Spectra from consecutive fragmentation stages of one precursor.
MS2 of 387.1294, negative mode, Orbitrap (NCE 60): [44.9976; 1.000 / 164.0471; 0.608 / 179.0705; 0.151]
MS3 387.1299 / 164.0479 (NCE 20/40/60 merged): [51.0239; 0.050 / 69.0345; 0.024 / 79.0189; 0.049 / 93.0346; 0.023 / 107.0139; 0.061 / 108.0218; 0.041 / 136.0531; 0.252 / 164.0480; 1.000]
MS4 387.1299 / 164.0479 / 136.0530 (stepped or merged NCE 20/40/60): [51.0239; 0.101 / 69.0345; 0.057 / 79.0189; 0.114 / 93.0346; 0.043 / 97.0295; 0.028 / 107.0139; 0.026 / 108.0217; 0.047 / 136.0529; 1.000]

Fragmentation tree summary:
C17H23O10-, minus C8H15O7 gives C9H8O3-, minus CO gives C8H8O2-
Adduct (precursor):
[M+HCOO]-
Formula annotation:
C16H22O8
Elucidated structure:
CCC(=O)c1ccc(OC2OC(CO)C(O)C(O)C2O)c(OC)c1
Proposed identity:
Praeroside
